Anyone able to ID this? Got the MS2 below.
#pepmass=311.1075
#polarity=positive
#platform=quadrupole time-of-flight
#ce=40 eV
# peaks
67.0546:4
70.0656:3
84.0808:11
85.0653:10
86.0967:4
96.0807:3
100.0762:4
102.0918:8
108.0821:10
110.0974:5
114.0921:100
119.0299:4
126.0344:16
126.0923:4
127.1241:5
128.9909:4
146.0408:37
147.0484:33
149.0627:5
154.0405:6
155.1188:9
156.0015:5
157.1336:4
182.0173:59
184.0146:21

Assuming [M+H]+, what neutral mass results? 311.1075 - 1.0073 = 310.1002 Da.
Candidate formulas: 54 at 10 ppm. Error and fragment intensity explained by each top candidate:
C14H16ClFN4O +1.8 ppm, 99%
C13H16FN4O2P +2.4 ppm, 93%
C12H12F2N6O2 +4.0 ppm, 91%
C14H18N2O4S +4.8 ppm, 91%
C11H22N2O4S2 -6.0 ppm, 89%
The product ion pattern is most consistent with C14H16ClFN4O (mass error +1.8 ppm, RDBE 8).
What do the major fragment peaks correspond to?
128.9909 C6H3ClF+, loss of C8H14N4O
114.0921 C6H12NO+, loss of C8H5ClFN3
102.0918 C5H12NO+, loss of C9H5ClFN3
100.0762 C5H10NO+, loss of C9H7ClFN3
96.0807 C6H10N+, loss of C8H7ClFN3O
86.0967 C5H12N+, loss of C9H5ClFN3O
85.0653 C5H9O+, loss of C9H8ClFN4
84.0808 C5H10N+, loss of C9H7ClFN3O
67.0546 C5H7+, loss of C9H10ClFN4O
Rough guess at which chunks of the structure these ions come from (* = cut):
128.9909 *c1ccc(F)c(Cl)c1
114.0921 *CN1CCCC1CO
102.0918 *N1CCCC1CO
100.0762 *N1CCCC1CO
Final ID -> OCC1CCCN1Cc1cn(-c2ccc(F)c(Cl)c2)nn1 | C14H16ClFN4O
Stereochemistry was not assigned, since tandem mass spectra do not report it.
